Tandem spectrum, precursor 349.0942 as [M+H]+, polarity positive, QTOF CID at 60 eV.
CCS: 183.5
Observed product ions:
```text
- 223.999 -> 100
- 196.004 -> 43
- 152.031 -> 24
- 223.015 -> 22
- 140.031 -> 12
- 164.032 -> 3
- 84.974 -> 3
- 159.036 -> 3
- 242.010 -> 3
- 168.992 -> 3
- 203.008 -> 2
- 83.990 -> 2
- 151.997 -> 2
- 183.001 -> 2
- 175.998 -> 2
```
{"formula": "C16H14F2N4OS", "groups": "amide; benzene ring; imidazole; thiazole; aryl fluoride", "smiles": "O=C(NCCCn1ccnc1)c1csc(-c2c(F)cccc2F)n1"}
